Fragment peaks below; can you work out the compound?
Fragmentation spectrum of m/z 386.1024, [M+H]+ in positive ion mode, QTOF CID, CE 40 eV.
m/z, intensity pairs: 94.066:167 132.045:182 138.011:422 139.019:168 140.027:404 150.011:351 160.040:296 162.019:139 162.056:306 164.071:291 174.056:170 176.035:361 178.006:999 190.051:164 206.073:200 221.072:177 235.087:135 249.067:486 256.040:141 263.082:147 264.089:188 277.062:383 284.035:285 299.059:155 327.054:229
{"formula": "C18H16ClN5O3", "groups": "amide; methoxy; benzene ring; aryl chloride", "smiles": "CNC(=O)c1ccc(OC)c(NC(=O)c2cn(-c3ccccc3Cl)nn2)c1", "name": "1-(2-chlorophenyl)-N-[2-methoxy-5-(methylcarbamoyl)phenyl]-1H-1,2,3-triazole-4-carboxamide"}
